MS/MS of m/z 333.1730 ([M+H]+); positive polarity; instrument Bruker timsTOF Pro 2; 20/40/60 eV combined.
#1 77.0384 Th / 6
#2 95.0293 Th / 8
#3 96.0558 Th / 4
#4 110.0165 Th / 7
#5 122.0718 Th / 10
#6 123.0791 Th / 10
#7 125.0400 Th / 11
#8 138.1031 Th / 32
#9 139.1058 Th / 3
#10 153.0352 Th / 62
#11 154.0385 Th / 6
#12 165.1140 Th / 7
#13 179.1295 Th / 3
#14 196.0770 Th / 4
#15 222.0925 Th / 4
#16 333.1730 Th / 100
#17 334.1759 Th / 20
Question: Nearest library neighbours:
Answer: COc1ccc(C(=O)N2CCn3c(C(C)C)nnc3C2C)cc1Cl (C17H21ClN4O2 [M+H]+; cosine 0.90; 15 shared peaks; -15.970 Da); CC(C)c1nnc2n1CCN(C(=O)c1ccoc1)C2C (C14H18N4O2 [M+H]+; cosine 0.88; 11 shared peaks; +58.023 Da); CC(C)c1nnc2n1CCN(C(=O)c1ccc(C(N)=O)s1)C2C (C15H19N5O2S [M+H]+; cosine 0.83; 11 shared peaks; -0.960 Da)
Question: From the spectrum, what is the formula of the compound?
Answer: C17H21FN4O2
Question: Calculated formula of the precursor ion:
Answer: C17H22FN4O2+
Question: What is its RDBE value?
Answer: 9
Question: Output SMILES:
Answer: COc1cccc(C(=O)N2CCn3c(C(C)C)nnc3C2C)c1F
